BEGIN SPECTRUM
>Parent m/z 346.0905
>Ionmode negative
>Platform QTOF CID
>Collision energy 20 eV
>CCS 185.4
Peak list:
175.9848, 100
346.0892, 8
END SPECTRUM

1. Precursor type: [M-H]-
2. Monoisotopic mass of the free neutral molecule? 347.0973
3. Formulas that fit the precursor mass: C15H16F3NO5 (-0.8 ppm), C13H21N3O4S2 (+1.2 ppm), C10H22FN3O5S2 (-2.1 ppm), C9H17F3N5O4P (+2.2 ppm), C15H19F2NO4S (-7.2 ppm); 85 CHNOPSFCl formulas within 10 ppm
4. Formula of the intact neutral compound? C13H21N3O4S2
5. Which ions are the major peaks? 175.9848 C5H6NO2S2-
6. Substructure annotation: amide, methoxy, tertiary amine, sulfonamide, pyrrolidine, thiophene
7. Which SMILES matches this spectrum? N(C)S(=O)(=O)c1csc(C(=O)NC2CCN(CCOC)C2)c1
